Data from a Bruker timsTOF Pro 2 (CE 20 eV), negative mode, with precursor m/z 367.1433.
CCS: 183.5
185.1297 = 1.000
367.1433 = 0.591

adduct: [M-H]-
neutral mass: 368.1503
formula: C18H25ClN2O4
fragments: 185.1297 C9H17N2O2-
smiles: CCN(CC(=O)O)C1CCN(C(=O)Cc2cc(Cl)ccc2OC)CC1
